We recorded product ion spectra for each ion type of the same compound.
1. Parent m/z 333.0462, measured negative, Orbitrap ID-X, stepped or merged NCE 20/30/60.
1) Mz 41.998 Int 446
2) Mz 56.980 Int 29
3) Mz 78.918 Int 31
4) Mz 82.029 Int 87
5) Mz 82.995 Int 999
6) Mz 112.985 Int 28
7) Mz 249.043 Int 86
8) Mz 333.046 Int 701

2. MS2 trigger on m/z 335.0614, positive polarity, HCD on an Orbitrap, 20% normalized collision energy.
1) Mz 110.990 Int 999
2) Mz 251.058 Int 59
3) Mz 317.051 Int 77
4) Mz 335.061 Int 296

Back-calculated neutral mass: 334.0535 from 333.0462 as [M-H]-; 334.0541 from 335.0614 as [M+H]+.
What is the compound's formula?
C16H15ClN2O2S
Annotated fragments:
from the [M+H]+ precursor, 317.051 C16H14ClN2OS+; 251.058 C12H12ClN2O2+; 110.990 C5H3OS+
Structure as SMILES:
O=C(NCC1CC(=O)N(c2ccc(Cl)cc2)C1)c1cccs1
